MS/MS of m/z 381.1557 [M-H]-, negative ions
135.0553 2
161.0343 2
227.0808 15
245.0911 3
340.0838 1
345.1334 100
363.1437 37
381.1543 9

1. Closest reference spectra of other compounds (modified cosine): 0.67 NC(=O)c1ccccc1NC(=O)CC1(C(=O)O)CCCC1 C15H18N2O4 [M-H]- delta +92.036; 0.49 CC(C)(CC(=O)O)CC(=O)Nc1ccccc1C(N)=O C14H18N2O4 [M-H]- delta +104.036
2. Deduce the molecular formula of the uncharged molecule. C20H22N4O4
3. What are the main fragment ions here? 363.1437 C20H19N4O3-; 227.0808 C13H11N2O2-
4. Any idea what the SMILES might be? NC(=O)c1ccccc1NC(=O)CCCCC(=O)Nc1ccccc1C(N)=O
5. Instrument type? Orbitrap ID-X
6. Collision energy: 15% (normalized)
